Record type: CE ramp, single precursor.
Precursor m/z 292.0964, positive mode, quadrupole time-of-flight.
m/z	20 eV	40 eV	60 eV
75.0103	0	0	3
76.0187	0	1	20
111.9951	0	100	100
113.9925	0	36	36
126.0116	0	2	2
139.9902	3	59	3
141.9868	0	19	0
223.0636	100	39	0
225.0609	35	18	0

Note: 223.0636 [C11H12ClN2O+] is the top peak at low CE, replaced by 111.9951 [C5H3ClN+] once the energy is high.
How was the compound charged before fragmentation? [M+H]+
Based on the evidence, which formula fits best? C13H14ClN5O
Annotation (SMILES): O=C(c1ccc(Cl)cn1)N1CCCC1Cn1ccnn1
